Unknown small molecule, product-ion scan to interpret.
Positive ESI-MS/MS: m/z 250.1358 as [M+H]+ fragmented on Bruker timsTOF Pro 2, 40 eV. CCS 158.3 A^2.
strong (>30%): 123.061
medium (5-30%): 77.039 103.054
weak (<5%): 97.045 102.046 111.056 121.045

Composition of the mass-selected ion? C13H17FN3O+
Which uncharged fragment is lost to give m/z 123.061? C5H9N3O
Elemental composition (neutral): C13H16FN3O
Translate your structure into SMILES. Cc1ccc(CNc2nnc(C(C)C)o2)cc1F
